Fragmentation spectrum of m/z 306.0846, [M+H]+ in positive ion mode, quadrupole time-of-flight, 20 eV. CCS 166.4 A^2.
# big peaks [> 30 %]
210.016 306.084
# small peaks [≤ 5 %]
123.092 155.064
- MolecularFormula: C13H15N5S2
- Fragment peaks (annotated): 210.016 C8H8N3S2+, 123.092 C7H11N2+
- how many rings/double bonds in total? 9
- Structural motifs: thioether, thiophene, pyrazole
- Any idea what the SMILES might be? Cc1cc(C)nn1CCSc1nnc(-c2cccs2)[nH]1
